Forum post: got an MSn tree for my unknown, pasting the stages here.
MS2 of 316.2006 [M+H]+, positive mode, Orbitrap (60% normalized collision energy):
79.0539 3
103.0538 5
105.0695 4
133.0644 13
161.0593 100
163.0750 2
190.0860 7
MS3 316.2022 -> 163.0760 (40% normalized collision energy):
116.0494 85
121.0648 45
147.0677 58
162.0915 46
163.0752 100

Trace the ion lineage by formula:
C18H26N3O2+ -(C8H15N3)-> C10H11O2+
1. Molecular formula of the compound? C18H25N3O2
2. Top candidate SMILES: COc1ccc(C(=O)N2CC3CCCC3(N)C2)c2c1CNCC2
